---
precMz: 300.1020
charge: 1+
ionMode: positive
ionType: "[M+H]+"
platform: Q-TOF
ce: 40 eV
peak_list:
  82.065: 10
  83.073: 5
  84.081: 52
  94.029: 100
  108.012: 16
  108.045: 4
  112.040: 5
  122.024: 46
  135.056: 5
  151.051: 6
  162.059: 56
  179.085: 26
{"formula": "C12H17N3O4S", "smiles": "CS(=O)(=O)N1CCC(CNC(=O)c2ncccc2O)C1"}
